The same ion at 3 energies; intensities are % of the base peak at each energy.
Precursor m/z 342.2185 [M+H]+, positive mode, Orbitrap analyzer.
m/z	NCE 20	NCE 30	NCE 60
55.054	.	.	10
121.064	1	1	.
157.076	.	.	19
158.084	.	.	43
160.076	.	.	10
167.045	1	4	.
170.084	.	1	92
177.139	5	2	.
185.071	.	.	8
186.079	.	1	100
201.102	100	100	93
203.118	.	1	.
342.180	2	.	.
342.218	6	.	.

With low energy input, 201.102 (C12H13N2O+) is the prominent product ion; with high energy input, 186.079 (C11H10N2O+) is.
1. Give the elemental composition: C20H27N3O2
2. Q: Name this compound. N-[(4-methoxyphenyl)(1-methyl-1H-imidazol-2-yl)methyl]cycloheptanecarboxamide
3. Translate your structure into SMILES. C1CCCCC(C(=O)NC(c2ccc(OC)cc2)c2nccn2C)C1
